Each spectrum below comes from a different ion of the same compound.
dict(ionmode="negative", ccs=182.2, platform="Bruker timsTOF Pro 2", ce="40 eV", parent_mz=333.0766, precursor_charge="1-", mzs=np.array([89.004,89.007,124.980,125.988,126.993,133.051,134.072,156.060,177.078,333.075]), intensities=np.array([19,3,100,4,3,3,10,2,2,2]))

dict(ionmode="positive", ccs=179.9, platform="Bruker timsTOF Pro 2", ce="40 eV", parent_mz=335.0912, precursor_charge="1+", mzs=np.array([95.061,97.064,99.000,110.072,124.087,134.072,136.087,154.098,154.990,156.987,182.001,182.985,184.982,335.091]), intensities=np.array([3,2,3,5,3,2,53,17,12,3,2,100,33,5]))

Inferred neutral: 334.0839 from 333.0766 as [M-H]-, 334.0839 from 335.0912 as [M+H]+
formula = C15H15ClN4O3
fragments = from the [M-H]- precursor, 134.072 C7H8N3-, 124.980 C6H2ClO-, 89.004 C6HO-
smiles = Cc1nnc2n1CC(NC(=O)c1cc(Cl)c3c(c1)OCO3)CC2
